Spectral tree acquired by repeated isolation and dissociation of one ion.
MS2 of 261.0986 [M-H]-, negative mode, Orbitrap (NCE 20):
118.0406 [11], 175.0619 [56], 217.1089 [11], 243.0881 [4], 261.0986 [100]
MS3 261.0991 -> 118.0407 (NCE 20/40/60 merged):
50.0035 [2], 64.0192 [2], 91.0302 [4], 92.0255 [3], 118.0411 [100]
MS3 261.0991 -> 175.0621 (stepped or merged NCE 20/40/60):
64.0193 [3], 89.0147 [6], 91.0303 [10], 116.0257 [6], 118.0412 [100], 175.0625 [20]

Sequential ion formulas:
C12H13N4O3- -(C6H9NO3)-> C6H4N3-
C12H13N4O3- -(C4H6O2)-> C8H7N4O-
- Composition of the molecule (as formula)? C12H14N4O3
- Name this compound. 4-[methyl(7H-pyrrolo[2,3-d]pyrimidine-4-carbonyl)amino]butanoic acid
- Putative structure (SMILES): CN(CCCC(=O)O)C(=O)c1ncnc2[nH]ccc12
